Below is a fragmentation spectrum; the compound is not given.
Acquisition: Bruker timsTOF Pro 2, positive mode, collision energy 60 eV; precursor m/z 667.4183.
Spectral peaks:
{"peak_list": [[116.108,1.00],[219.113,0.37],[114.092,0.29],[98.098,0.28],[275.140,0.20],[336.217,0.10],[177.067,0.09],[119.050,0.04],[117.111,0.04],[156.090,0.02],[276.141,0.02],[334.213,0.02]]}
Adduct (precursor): [2M+H]+
Mass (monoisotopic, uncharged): 333.2052
What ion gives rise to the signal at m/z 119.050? C8H7O+
Chemical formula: C18H27N3O3
Count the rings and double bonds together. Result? 7
Translate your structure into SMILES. C1C(C)OC(C)CN1C(=O)NCc1cccc(C(=O)NC(C)C)c1
Assigned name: 2,6-dimethyl-N-({3-[(propan-2-yl)carbamoyl]phenyl}methyl)morpholine-4-carboxamide
